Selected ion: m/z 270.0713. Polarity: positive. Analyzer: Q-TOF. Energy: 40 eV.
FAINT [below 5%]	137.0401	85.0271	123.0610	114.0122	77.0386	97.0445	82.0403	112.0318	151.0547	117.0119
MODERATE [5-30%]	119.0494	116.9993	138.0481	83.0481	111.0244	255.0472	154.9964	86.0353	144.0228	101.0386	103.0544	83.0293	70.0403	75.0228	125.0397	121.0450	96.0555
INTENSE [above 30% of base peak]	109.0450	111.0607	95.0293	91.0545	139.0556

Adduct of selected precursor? [M+H]+
Provide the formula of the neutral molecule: C11H12FN3O2S
Can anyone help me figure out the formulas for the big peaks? 111.0607 C7H8F+; 109.0450 C7H6F+; 95.0293 C6H4F+
Structure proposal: CS(=O)c1nncn1CCOc1ccc(F)cc1
